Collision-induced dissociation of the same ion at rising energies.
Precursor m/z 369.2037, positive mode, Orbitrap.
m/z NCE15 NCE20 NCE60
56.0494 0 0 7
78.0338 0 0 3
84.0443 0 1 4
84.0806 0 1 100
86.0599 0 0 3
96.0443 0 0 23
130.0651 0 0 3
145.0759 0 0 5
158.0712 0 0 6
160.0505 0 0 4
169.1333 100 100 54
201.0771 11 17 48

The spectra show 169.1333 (C9H17N2O+) as the strongest signal at low energy, with 84.0806 (C5H10N+) taking its place at high energy.
{"adduct": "[M+H]+", "formula": "C19H24N6O2", "smiles": "Cc1cc(NC(=O)N2CCCC(N3CCCC3=O)C2)n(-c2ccccn2)n1"}
